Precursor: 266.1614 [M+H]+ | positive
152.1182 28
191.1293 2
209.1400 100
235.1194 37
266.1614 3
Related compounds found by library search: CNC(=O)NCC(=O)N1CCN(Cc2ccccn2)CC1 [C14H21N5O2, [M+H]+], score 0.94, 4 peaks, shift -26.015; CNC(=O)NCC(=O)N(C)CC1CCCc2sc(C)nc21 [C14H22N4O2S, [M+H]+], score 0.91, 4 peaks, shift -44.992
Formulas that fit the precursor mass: C12H19N5O2 (+0.9 ppm), C12H27NOS2 (+2.7 ppm), C9H20FN5O3 (-3.4 ppm); 4 CHNOPSFCl formulas within 5 ppm
What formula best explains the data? C12H19N5O2
What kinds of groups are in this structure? amide, urea, piperidine, imidazole
Which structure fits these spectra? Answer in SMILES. CNC(=O)NCC(=O)N1CCC(c2cnc[nH]2)CC1
Q: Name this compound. 1-{2-[4-(1H-imidazol-4-yl)piperidin-1-yl]-2-oxoethyl}-3-methylurea
Instrument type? Orbitrap ID-X
Which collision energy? NCE 20%
